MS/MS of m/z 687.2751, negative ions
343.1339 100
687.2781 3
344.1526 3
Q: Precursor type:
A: [2M-H]-
Q: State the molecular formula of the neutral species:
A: C15H24N2O5S
Q: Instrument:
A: Bruker timsTOF Pro 2
Q: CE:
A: 20 eV
Q: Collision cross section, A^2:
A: 246.4
